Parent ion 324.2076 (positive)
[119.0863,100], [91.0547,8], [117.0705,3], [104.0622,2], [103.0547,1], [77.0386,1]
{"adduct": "[M+H]+", "formula": "C20H25N3O", "fragments": "119.0863 C9H11+, 117.0705 C9H9+, 91.0547 C7H7+", "diagnostic_ions": "91.0547 = benzyl/tropylium", "groups": "amide; tertiary amine; benzene ring; pyridine", "smiles": "Cc1ccc(CN2CCCN(C(=O)c3ccncc3)CC2)c(C)c1", "instrument": "Bruker timsTOF Pro 2", "collision_energy": "40 eV", "ccs": "178.9"}
